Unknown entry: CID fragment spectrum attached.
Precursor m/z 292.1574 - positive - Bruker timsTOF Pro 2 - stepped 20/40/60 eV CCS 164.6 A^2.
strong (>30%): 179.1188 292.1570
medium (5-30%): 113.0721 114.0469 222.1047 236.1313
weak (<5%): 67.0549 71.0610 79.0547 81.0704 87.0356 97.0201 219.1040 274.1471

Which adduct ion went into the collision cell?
[M+H]+
Formula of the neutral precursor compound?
C14H18FN5O
SMILES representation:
Fc1cnc(NC2CCC(Cc3nnc(CC)o3)C2)nc1
